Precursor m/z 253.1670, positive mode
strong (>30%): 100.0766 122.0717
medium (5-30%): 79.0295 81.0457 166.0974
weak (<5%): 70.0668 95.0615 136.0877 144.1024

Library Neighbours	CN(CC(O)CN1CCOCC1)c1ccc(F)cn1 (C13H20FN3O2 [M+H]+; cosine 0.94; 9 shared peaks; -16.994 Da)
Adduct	[M+H]+
Candidate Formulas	C9H21FN4O3 (-0.2 ppm), C12H20N4O2 (+4.4 ppm), C7H21ClN8 (+7.7 ppm), C9H24N4O2S (-9.0 ppm); 7 CHNOPSFCl formulas within 10 ppm
Formula	C12H20N4O2
Fragments	166.0974 C8H12N3O+; 144.1024 C7H14NO2+; 122.0717 C6H8N3+; 100.0766 C5H10NO+; 95.0615 C5H7N2+; 81.0457 C4H5N2+; 79.0295 C4H3N2+
Neutral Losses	C4H9NO (morpholine) to 166.0974
Diagnostic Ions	100.0766 = methylene-morpholinium
Rdbe	5
Smiles	CN(CC(O)CN1CCOCC1)c1cnccn1
Name	1-[methyl(pyrazin-2-yl)amino]-3-(morpholin-4-yl)propan-2-ol
Instrument	Bruker timsTOF Pro 2
Collision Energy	40 eV
